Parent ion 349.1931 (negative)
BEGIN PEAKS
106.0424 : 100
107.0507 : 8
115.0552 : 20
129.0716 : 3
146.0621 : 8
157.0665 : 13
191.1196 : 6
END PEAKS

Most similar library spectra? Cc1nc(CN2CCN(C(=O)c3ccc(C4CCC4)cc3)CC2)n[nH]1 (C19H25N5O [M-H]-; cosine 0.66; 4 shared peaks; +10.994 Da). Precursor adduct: [M-H]-. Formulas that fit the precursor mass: C22H26N2O2 (+2.7 ppm), C14H27F5N2O2 (+3.2 ppm), C14H31ClN6S (-4.5 ppm), C15H23FN8O (+7.1 ppm); 32 CHNOPSFCl formulas within 10 ppm. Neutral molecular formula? C22H26N2O2. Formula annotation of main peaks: 157.0665 C11H9O-, 146.0621 C9H8NO-, 115.0552 C9H7-, 107.0507 C7H7O-, 106.0424 C7H6O-. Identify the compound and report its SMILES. C1CN(C(=O)C2(c3ccccc3C)CC2)CCN1Cc1cccc(O)c1. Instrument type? Bruker timsTOF Pro 2. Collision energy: 60 eV. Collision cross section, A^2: 182.9.
